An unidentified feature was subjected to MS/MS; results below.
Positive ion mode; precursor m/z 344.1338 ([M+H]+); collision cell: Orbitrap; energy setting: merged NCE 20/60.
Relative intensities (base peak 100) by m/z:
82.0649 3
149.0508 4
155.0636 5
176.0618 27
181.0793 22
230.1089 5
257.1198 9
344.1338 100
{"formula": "C17H18FN5S", "name": "4-[4-(5-ethyl-1,3,4-thiadiazol-2-yl)piperidin-1-yl]-6-fluoroquinazoline", "smiles": "CCc1nnc(C2CCN(c3ncnc4ccc(F)cc34)CC2)s1"}
